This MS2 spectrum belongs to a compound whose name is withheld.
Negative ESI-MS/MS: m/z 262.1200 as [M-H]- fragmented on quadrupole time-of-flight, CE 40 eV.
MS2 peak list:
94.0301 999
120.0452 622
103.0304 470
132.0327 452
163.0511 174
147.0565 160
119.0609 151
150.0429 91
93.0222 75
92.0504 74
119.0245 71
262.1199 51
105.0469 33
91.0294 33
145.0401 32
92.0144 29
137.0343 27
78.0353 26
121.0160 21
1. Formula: C13H17N3O3
2. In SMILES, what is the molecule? CC(NC(=O)c1cccnc1O)C(=O)N1CCCC1
